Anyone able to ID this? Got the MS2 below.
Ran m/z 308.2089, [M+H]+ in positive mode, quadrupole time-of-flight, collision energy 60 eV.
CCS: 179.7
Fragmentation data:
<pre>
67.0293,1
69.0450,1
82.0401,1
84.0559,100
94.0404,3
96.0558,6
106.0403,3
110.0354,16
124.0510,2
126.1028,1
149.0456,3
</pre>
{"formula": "C15H25N5O2", "rdbe": "6", "smiles": "CC(C)n1nccc1NC(=O)CNC(=O)NC1CCCCC1"}
